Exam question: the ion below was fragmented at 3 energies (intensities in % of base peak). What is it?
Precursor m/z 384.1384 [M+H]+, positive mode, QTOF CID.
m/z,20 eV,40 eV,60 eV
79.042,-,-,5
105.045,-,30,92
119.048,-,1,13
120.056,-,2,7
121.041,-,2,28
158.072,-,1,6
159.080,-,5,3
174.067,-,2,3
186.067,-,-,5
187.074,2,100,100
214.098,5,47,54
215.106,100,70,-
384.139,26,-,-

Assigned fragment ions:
214.098 C12H12N3O+, 105.045 C6H5N2+
What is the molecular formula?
C20H21N3O3S
In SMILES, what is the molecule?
Cc1ccc(C)c(S(=O)(=O)C2(c3nc(-c4ccncc4)no3)CCCC2)c1
